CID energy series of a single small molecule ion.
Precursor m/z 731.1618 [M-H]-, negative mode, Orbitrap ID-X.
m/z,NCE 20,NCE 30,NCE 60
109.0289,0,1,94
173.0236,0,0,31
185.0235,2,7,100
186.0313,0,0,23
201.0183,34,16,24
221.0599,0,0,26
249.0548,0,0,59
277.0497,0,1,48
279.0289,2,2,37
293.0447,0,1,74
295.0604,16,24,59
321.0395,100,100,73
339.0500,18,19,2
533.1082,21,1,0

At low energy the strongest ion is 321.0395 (C18H9O6-), but at high energy 185.0235 (C11H5O3-) outgrows it.
1. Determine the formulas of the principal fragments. 533.1082 C28H21O11-; 339.0500 C18H11O7-; 321.0395 C18H9O6-; 295.0604 C17H11O5-; 293.0447 C17H9O5-; 279.0289 C16H7O5-; 277.0497 C17H9O4-; 249.0548 C16H9O3-
2. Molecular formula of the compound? C37H32O16
3. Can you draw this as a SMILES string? c1cc(CC(OC(=O)C=Cc2ccc(O)c3c2C(C(=O)OC(Cc2ccc(O)c(O)c2)C(=O)O)C(c2ccc(O)c(O)c2)O3)C(=O)OC)cc(O)c1O
4. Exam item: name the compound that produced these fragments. 9'-Methyl lithospermate B
